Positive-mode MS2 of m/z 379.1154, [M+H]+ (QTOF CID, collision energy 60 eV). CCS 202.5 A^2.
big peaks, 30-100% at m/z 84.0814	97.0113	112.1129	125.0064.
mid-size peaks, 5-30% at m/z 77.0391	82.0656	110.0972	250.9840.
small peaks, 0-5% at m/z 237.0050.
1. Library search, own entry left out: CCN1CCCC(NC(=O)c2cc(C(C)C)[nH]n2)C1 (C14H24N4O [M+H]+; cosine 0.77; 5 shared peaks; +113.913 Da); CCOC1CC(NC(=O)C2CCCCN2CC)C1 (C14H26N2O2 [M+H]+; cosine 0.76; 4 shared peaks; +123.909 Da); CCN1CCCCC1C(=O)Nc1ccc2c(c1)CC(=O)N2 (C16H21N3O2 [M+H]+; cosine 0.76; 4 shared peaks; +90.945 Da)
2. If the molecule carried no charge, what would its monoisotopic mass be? 378.1072
3. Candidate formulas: C18H22N2O3S2 (+2.5 ppm), C23H16F2O3 (+3.6 ppm), C15H26ClF3OS2 (+4.1 ppm); 146 CHNOPSFCl formulas within 10 ppm
4. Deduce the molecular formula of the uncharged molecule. C18H22N2O3S2
5. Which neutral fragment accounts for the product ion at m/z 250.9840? C7H16N2
6. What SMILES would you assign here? c1(S(=O)(=O)c2ccccc2)ccc(C(=O)NC2CCCN(CC)C2)s1
